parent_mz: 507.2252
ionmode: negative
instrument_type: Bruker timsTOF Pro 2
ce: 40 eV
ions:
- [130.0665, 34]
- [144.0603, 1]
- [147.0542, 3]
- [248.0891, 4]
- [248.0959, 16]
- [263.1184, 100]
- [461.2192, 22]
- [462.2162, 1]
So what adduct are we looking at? [M+HCOO]-. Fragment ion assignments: 461.2192 C26H29N4O4-; 263.1184 C17H15N2O-. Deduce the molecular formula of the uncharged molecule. C26H30N4O4. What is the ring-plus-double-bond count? 14. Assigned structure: CCOC(=O)N1CCC(NC(=O)c2cn(Cc3ccccc3)nc2-c2ccc(OC)cc2)CC1.
